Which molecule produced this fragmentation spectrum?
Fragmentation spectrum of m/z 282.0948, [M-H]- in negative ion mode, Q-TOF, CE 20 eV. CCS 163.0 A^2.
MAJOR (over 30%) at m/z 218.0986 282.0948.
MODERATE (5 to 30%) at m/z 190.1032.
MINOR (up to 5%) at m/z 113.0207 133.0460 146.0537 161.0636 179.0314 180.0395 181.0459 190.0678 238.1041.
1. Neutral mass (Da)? 283.1020
2. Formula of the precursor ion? C14H14F2NO3-
3. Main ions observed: 218.0986 C13H13FNO-, 190.1032 C12H13FN-, 190.0678 C11H9FNO-, 133.0460 C9H6F-
4. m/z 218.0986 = C13H13FNO-
5. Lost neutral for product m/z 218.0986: CHFO2
6. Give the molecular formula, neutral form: C14H15F2NO3
7. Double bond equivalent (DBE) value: 7
8. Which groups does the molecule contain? carboxylic acid; amide; benzene ring; aryl fluoride
9. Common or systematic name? 2-{1-[2-(2,4-difluorophenyl)cyclopropyl]-N-methylformamido}propanoic acid
10. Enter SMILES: CC(C(=O)O)N(C)C(=O)C1CC1c1ccc(F)cc1F
